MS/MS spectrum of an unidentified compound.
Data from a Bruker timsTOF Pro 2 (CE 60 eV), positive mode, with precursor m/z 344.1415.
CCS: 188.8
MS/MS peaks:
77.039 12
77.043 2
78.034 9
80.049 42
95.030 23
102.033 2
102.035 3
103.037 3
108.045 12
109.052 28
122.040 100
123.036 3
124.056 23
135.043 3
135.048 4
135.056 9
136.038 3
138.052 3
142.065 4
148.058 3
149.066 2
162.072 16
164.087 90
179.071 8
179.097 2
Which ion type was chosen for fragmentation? [M+H]+
What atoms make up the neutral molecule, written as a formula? C18H18FN3O3
Annotation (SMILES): Cn1ccc(C(=O)NC2CCCN(c3ccccc3F)C2=O)cc1=O
